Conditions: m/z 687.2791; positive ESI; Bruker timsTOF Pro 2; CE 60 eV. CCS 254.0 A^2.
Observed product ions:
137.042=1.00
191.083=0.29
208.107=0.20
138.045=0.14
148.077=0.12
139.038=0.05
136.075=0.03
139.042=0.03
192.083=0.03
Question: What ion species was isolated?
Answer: [2M+H]+
Question: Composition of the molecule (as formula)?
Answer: C18H21N3O2S
Question: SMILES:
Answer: CNC(=O)c1ccc(CNC(=O)NC2CCCc3sccc32)cc1
